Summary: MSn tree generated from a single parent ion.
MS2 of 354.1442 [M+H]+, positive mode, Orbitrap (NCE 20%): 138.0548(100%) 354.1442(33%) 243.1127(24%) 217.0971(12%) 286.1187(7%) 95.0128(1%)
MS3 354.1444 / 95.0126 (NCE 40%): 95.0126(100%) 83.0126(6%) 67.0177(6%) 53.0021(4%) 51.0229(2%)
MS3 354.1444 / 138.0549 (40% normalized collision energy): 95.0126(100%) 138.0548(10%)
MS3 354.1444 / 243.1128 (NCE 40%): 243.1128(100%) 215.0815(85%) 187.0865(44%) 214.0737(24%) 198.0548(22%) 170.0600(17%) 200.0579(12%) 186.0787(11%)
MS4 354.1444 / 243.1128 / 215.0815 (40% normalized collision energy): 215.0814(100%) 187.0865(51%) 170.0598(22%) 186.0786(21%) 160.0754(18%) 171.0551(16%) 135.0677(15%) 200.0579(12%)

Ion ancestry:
C19H20N3O4+, minus C14H17N3O2 gives C5H3O2+
C19H20N3O4+, minus C12H12N2O2 gives C7H8NO2+
C19H20N3O4+, minus C5H5NO2 gives C14H15N2O2+, minus C2H4 gives C12H11N2O2+
1. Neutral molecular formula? C19H19N3O4
2. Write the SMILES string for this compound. CCOc1ccc(-c2ccc(=O)n(CCNC(=O)c3ccco3)n2)cc1
